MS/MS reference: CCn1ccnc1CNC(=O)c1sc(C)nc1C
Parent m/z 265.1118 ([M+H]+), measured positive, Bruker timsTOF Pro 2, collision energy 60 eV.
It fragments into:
#mz	Relative %
70.9959	47
81.0458	98
94.0508	3
109.0778	30
110.0738	3
112.0217	100
140.0170	20
